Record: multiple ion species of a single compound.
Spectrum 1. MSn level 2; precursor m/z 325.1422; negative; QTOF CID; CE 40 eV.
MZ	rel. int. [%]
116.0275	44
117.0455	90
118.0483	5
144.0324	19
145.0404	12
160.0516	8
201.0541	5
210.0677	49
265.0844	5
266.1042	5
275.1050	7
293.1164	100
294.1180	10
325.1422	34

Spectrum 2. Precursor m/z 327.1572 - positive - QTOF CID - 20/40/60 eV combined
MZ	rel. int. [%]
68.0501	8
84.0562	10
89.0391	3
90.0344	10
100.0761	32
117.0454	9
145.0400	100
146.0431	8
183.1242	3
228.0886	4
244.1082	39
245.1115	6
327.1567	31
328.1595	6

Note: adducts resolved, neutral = 326.1495 from 325.1422 as [M-H]-; 326.1499 from 327.1572 as [M+H]+.
Q: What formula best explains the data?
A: C16H18N6O2
Q: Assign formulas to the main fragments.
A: from the [M+H]+ precursor, 244.1082 C13H14N3O2+, 145.0400 C8H5N2O+, 117.0454 C7H5N2+, 100.0761 C5H10NO+, 84.0562 C3H6N3+
Q: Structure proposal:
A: COC1CC(c2nncn2C)N(C(=O)c2n[nH]c3ccccc23)C1
